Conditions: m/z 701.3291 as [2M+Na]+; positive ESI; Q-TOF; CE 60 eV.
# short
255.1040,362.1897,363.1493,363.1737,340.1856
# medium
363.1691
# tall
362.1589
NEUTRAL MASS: 339.1695
FORMULA: C18H21N5O2
RDBE: 11
